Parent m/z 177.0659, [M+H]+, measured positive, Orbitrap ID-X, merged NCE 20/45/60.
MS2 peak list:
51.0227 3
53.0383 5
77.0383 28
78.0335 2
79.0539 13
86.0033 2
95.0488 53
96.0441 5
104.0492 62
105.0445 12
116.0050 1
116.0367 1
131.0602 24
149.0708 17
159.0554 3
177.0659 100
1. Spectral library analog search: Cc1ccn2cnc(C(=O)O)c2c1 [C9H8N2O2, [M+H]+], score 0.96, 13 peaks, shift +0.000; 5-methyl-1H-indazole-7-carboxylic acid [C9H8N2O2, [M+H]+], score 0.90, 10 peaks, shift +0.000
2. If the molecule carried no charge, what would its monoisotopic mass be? 176.0586
3. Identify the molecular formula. C9H8N2O2
4. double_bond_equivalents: 7
5. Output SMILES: Cc1ccn2cc(C(=O)O)nc2c1
